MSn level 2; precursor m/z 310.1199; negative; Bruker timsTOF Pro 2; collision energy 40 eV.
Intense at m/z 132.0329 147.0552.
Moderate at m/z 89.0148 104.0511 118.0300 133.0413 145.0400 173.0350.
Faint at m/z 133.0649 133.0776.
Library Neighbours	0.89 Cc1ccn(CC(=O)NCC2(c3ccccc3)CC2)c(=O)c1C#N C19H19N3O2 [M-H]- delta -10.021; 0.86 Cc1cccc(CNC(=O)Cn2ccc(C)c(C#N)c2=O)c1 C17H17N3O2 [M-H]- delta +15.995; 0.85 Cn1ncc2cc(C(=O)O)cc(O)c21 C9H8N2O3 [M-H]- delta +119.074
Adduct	[M-H]-
Formula	C17H17N3O3
Rdbe	11
Smiles	c1ccc(CNC(=O)Cn2ccc(C)c(C#N)c2=O)cc1OC
Name	2-(3-cyano-4-methyl-2-oxo-1,2-dihydropyridin-1-yl)-N-[(3-methoxyphenyl)methyl]acetamide
